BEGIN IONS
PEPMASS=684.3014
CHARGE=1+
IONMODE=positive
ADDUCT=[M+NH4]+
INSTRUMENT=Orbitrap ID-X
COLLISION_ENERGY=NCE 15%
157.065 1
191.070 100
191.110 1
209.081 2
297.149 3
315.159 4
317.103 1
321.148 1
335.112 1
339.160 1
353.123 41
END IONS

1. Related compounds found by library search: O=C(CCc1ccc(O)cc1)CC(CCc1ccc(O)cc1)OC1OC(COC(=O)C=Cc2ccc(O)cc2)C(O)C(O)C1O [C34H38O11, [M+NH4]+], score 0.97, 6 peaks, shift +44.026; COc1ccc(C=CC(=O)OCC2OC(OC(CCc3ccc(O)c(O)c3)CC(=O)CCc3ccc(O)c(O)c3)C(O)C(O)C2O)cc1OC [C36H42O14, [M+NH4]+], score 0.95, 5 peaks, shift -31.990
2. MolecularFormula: C36H42O12
3. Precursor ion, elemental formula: C36H46NO12+
4. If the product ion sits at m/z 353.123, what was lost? C19H25NO4
5. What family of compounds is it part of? Phenylpropanoids and polyketides > Diarylheptanoids > Linear diarylheptanoids
6. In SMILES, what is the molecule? COc1ccc(C=CC(=O)OCC2OC(OC(CCc3ccc(O)cc3)CC(=O)CCc3ccc(O)cc3)C(O)C(O)C2O)cc1OC
